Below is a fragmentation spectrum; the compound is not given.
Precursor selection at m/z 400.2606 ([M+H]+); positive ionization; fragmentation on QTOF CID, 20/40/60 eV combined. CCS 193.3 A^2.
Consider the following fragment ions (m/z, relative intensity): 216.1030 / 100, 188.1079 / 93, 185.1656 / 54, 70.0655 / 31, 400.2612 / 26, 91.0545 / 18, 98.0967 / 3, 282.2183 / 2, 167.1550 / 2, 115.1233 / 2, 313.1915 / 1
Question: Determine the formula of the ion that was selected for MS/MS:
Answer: C23H34N3O3+
Question: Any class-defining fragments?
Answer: 91.0545 = benzyl/tropylium; 70.0655 = pyrrolinium (proline/pyrrolidine immonium)
Question: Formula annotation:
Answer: C23H33N3O3
Question: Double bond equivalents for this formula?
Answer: 9
Question: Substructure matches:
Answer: amide; benzene ring; piperidine; pyrrolidine
Question: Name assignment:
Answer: N-({1-[1-(2-phenylacetyl)pyrrolidine-2-carbonyl]piperidin-3-yl}methyl)butanamide
Question: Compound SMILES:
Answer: N1(C(=O)Cc2ccccc2)CCCC1C(=O)N1CCCC(CNC(=O)CCC)C1
